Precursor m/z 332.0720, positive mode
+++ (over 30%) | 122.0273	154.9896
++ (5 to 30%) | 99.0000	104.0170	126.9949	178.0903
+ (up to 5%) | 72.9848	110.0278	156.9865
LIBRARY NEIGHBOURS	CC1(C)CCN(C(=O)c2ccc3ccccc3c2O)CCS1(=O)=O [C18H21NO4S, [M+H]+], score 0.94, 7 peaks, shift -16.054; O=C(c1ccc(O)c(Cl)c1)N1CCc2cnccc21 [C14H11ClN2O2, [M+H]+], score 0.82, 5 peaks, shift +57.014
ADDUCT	[M+H]+
CANDIDATE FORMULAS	C14H18ClNO4S (+0.7 ppm), C11H19ClFNO5S (-2.8 ppm), C8H13F3N5O4P (-3.0 ppm), C11H13F4NO6 (-9.6 ppm), C9H16Cl2FN5O3 (+10.0 ppm); 79 CHNOPSFCl formulas within 10 ppm
FORMULA	C14H18ClNO4S
FRAGMENTS	178.0903 C7H16NO2S+, 154.9896 C7H4ClO2+, 126.9949 C6H4ClO+, 122.0273 C3H8NO2S+, 104.0170 C3H6NOS+, 99.0000 C5H4Cl+
SMILES	CC1(C)CCN(C(=O)c2cc(Cl)ccc2O)CCS1(=O)=O
INSTRUMENT	Bruker timsTOF Pro 2
COLLISION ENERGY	40 eV
CCS	172.2
